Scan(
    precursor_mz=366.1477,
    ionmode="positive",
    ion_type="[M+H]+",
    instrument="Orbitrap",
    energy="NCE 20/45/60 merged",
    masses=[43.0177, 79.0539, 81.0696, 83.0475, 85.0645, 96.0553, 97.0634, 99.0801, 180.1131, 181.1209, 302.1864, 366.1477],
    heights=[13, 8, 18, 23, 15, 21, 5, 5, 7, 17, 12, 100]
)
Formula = C17H23N3O4S
Groups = aniline nitrogen, sulfonamide, benzene ring, pyrazole
Smiles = O=S(=O)(CCOc1ccccc1)Nc1cnn(CC2CCCCO2)c1
